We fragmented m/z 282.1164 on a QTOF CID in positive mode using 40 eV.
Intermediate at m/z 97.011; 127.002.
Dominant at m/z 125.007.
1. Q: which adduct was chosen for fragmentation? [M+H]+
2. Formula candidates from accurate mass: C14H19NO3S (+2.0 ppm), C9H14F3N5O2 (-3.0 ppm), C15H12FN5 (+5.2 ppm), C12H16FN5S (-6.8 ppm), C6H15F4N5O3 (-7.0 ppm); 19 CHNOPSFCl formulas within 10 ppm
3. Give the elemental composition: C14H19NO3S
4. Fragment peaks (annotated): 125.007 C6H5OS+; 97.011 C5H5S+
5. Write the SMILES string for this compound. COC(=O)C1(NC(=O)c2sccc2C)CCCCC1
